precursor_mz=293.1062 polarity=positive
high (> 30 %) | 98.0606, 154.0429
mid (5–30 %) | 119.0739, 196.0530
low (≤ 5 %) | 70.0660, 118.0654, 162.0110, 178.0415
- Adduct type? [M+H]+
- Exact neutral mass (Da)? 292.0979
- Give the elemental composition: C15H17ClN2O2
- Connectivity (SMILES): O=C1CCCC(CC(=O)N2CCc3ccc(Cl)cc32)N1
- Which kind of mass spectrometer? Bruker timsTOF Pro 2
- Energy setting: 40 eV
- CCS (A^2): 171.8
